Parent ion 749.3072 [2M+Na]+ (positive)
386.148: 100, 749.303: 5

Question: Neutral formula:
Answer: C21H21N3O3
Question: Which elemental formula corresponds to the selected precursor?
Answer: C42H42N6NaO6+
Question: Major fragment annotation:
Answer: 386.148 C21H21N3NaO3+
Question: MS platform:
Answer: Bruker timsTOF Pro 2
Question: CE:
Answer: 20 eV
Question: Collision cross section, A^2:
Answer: 269.2
